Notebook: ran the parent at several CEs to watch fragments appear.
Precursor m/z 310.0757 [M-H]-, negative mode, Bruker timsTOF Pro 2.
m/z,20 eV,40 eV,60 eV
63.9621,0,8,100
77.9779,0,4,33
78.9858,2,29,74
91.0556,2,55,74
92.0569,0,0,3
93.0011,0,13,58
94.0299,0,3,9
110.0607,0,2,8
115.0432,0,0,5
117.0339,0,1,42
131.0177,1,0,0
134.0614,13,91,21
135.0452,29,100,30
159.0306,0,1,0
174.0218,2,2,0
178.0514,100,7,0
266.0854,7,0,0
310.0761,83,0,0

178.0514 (C9H8NO3-) dominates at low energy and 63.9621 (O2S-) at high energy.
fragments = 178.0514 C9H8NO3-, 135.0452 C8H7O2-, 134.0614 C8H8NO-, 117.0339 C8H5O-, 93.0011 C2H5O2S-, 91.0556 C7H7-, 78.9858 CH3O2S-, 77.9779 CH2O2S-
formula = C14H17NO5S
smiles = O=C(Cc1cccc(C(=O)O)c1)NC1CCCS(=O)(=O)C1
